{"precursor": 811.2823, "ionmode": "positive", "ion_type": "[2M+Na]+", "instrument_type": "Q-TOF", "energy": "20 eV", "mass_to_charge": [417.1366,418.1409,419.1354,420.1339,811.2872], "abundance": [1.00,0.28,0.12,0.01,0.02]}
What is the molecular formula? C21H22N4O2S
